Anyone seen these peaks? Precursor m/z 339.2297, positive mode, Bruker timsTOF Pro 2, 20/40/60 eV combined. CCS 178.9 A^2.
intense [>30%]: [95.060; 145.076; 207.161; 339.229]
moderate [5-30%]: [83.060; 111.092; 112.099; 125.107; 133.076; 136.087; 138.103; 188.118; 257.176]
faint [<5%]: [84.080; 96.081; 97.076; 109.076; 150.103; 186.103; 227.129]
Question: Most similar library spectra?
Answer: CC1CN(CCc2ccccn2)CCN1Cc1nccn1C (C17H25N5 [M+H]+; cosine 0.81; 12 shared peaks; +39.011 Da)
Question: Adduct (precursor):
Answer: [M+H]+
Question: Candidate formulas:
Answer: C16H35FN2S2 (-0.4 ppm), C21H29F3 (+0.9 ppm), C19H26N6 (+1.6 ppm), C20H31FO3 (-9.8 ppm); 25 CHNOPSFCl formulas within 10 ppm
Question: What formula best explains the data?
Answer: C19H26N6
Question: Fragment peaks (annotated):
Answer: 257.176 C15H21N4+; 207.161 C11H19N4+; 145.076 C9H9N2+; 125.107 C7H13N2+; 95.060 C5H7N2+
Question: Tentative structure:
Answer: Cn1ccnc1CN1CCCN(Cc2nc3ccccc3n2C)CC1
